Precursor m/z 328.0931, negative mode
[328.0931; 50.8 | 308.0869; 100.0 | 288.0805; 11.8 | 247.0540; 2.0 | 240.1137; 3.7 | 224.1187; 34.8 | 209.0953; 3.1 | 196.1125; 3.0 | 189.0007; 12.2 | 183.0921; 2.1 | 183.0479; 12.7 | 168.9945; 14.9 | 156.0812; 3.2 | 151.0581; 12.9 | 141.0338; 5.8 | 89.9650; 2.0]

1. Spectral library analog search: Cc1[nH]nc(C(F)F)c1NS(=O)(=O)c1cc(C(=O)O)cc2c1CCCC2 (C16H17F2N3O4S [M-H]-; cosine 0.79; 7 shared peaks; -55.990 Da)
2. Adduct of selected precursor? [M-H]-
3. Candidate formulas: C12H19F3NO4P (0.0 ppm), C14H17F2N3O2S (-1.8 ppm), C12H11F4N7 (-2.5 ppm), C15H21FNO2PS (-3.3 ppm); 25 CHNOPSFCl formulas within 5 ppm
4. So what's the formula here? C14H17F2N3O2S
5. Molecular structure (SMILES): c1(C)cc(C)cc(C)c1S(=O)(=O)Nc1c(C(F)F)n[nH]c1C
6. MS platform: Orbitrap ID-X
7. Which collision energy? NCE 30%
